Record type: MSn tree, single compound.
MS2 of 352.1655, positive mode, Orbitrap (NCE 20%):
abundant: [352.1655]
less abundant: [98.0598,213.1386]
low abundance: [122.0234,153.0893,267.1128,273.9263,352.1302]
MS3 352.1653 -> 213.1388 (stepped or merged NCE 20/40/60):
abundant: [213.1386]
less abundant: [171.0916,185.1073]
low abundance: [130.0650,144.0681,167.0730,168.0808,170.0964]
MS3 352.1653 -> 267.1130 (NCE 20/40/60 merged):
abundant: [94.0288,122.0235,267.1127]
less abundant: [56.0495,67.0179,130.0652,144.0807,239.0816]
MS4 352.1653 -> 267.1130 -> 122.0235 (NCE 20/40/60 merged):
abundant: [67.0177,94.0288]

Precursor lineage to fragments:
C20H22N3O3+ -(C6H5NO3)-> C14H17N2+
C20H22N3O3+ -(C4H7NO)-> C16H15N2O2+ -(C10H11N)-> C6H4NO2+
ADDUCT: [M+H]+
FORMULA: C20H21N3O3
SMILES: O=C1CCCN1CCC1CN(C(=O)c2cc[nH]c(=O)c2)c2ccccc21
